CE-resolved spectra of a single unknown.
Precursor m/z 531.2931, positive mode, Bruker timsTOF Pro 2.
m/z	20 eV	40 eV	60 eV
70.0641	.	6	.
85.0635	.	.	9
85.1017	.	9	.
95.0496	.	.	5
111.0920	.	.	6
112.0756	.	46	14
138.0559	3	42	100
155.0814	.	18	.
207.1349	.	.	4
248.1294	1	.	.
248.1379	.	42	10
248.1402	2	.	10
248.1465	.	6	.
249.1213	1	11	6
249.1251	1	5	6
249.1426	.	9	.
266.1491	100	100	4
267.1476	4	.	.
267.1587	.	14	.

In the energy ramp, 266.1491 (C13H20N3O3+) starts as the base peak and 138.0559 (C7H8NO2+) ends as it.
Ionization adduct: [2M+H]+
Main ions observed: 266.1491 C13H20N3O3+, 248.1379 C13H18N3O2+, 155.0814 C7H11N2O2+, 138.0559 C7H8NO2+, 112.0756 C6H10NO+
Give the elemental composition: C13H19N3O3
Suggested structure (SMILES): CCc1nc(C(=O)NC2CCC(=O)NC2C)c(C)o1
Record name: 2-ethyl-5-methyl-N-(2-methyl-6-oxopiperidin-3-yl)-1,3-oxazole-4-carboxamide
